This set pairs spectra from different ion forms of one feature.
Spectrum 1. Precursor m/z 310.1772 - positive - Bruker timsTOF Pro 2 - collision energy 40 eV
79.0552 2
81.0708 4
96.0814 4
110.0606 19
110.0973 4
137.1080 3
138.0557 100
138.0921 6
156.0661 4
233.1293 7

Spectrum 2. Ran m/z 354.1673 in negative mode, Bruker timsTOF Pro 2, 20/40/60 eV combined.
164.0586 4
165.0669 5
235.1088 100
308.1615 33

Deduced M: 309.1699 from 310.1772 as [M+H]+, 309.1691 from 354.1673 as [M+HCOO]-.
- Suggest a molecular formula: C15H23N3O4
- Note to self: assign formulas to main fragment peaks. from the [M+H]+ precursor, 233.1293 C13H17N2O2+, 138.0921 C8H12NO+, 138.0557 C7H8NO2+, 110.0606 C6H8NO+, 81.0708 C6H9+
- Annotation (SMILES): CCCc1nc(C(=O)N2CCCC(O)(CC(=O)NC)C2)co1
